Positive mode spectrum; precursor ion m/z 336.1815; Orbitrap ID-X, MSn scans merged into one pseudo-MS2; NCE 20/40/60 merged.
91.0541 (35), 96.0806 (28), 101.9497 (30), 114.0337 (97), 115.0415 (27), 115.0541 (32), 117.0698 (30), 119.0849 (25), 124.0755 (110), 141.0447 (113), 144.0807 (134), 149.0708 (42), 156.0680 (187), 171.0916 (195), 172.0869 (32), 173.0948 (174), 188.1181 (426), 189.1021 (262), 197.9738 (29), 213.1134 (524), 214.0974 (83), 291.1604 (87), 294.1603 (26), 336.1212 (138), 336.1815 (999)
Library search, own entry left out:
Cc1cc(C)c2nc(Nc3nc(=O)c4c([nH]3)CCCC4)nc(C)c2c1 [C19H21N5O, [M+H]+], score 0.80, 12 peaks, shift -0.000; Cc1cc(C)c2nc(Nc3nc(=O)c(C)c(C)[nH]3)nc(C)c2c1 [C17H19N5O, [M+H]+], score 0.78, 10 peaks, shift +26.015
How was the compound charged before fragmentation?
[M+H]+
Candidate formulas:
C19H29NS2 (+0.2 ppm), C19H21N5O (-1.2 ppm), C11H23ClFN9 (-2.0 ppm), C13H26ClF4N3 (-2.7 ppm), C16H22FN5O2 (-4.6 ppm); 12 CHNOPSFCl formulas within 5 ppm
Best-fit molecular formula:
C19H21N5O
Elemental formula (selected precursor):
C19H22N5O+
Structurally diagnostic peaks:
91.0541 = benzyl/tropylium
Substructure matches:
benzene ring, pyrimidine
Which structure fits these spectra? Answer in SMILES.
CCc1ccc2nc(Nc3nc(=O)c4c([nH]3)CCCC4)nc(C)c2c1
